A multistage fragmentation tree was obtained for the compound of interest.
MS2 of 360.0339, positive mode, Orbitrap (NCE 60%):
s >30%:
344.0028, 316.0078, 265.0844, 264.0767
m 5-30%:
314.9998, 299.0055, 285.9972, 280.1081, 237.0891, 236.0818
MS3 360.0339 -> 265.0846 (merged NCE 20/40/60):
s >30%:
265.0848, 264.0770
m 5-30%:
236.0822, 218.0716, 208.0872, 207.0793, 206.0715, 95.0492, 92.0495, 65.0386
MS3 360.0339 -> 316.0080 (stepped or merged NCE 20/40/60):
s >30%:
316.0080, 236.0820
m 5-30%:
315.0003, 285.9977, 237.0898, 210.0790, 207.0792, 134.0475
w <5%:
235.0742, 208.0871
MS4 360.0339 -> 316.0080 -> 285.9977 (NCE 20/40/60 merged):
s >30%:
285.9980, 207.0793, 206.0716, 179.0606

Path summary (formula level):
C16H15BrN3O2+ -(CH4Br)-> C15H11N3O2+
C16H15BrN3O2+ -(C2H4O)-> C14H11BrN3O+ -(CH2O)-> C13H9BrN3+
Adduct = [M+H]+
Formula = C16H14BrN3O2
Smiles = COc1cc2ncnc(Nc3cccc(Br)c3)c2cc1OC
